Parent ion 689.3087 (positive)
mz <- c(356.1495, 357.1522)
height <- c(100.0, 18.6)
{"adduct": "[2M+Na]+", "formula": "C16H20FN5O2", "fragments": "356.1495 C16H20FN5NaO2+", "instrument": "Bruker timsTOF Pro 2", "collision_energy": "20/40/60 eV combined", "ccs": "253.3"}
